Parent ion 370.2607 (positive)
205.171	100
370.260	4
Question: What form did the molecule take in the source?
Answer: [M+H]+
Question: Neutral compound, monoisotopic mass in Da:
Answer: 369.2529
Question: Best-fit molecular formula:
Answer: C21H31N5O
Question: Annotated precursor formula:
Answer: C21H32N5O+
Question: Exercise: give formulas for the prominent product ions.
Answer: 205.171 C13H21N2+
Question: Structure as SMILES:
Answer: CC(C)Cn1cc(NC(=O)N2CCCN(Cc3ccccc3)CC2C)cn1
Question: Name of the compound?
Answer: 4-benzyl-2-methyl-N-[1-(2-methylpropyl)-1H-pyrazol-4-yl]-1,4-diazepane-1-carboxamide
Question: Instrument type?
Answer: Bruker timsTOF Pro 2
Question: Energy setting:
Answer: 20 eV
Question: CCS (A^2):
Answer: 195.9
